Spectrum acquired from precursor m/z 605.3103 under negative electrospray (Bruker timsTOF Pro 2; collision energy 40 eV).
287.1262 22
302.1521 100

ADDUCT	[2M-H]-
FORMULA	C16H21N3O3
